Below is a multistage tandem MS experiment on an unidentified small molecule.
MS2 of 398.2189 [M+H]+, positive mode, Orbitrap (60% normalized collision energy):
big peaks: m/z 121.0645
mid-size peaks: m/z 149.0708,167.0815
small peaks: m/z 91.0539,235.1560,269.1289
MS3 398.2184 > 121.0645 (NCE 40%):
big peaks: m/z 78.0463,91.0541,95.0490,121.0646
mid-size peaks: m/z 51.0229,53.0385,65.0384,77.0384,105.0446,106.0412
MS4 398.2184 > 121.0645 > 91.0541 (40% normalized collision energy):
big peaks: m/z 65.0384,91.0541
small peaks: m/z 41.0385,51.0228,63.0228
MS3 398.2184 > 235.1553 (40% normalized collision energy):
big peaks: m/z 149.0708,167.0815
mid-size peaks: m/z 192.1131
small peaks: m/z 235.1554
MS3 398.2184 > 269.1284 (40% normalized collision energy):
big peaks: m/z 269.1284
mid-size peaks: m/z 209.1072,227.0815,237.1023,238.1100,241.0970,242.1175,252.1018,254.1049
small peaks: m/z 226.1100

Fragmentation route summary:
C21H28N5O3+ -(C13H19N5O2)-> C8H9O+ -(CH2O)-> C7H7+
C21H28N5O3+ -(C9H9NO2)-> C12H19N4O+
- Molecular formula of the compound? C21H27N5O3
- Any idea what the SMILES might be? COc1ccc(CNC(=O)N2CCN(C(=O)c3cc4n(n3)CCCC4)CC2)cc1
